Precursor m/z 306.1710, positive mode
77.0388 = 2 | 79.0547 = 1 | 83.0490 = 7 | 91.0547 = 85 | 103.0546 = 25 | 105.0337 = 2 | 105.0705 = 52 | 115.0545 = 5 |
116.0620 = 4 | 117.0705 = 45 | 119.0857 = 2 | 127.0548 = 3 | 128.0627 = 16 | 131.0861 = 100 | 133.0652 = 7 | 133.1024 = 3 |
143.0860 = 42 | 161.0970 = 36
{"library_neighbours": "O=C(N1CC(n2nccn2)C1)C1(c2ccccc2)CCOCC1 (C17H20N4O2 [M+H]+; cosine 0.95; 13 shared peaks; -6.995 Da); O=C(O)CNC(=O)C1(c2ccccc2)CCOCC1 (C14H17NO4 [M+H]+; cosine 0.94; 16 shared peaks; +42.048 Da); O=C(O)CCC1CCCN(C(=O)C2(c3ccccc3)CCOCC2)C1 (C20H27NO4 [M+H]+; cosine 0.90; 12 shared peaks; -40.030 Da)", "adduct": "[M+H]+", "neutral_mass": "305.1627", "candidate_formulas": "C10H20F5N5 (-0.5 ppm), C17H23NO4 (+3.3 ppm), C12H24ClN5O2 (+6.1 ppm), C10H20FN7O3 (+8.4 ppm); 18 CHNOPSFCl formulas within 10 ppm", "formula": "C17H23NO4", "smiles": "CCOC(=O)CCNC(=O)C1(c2ccccc2)CCOCC1", "instrument": "Bruker timsTOF Pro 2", "collision_energy": "40 eV", "ccs": "167.9"}
